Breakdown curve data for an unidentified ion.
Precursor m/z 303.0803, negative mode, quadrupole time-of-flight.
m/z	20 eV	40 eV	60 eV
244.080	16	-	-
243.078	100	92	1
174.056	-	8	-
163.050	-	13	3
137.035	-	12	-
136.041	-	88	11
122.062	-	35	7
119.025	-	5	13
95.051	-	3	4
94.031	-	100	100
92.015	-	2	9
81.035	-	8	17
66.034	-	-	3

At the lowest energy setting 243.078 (C13H11N2O3-) is the base peak; at the highest, 94.031 (C5H4NO-) is.
How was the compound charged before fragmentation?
[M-H]-
Peak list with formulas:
243.078 C13H11N2O3-; 163.050 C8H7N2O2-; 137.035 C6H5N2O2-; 136.041 C7H6NO2-; 122.062 C7H8NO-; 119.025 C6H3N2O-; 94.031 C5H4NO-; 81.035 C5H5O-
Q: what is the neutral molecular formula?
C15H16N2O3S
Structure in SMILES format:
Cc1ccc(C2CSCCN2C(=O)c2cccnc2O)o1
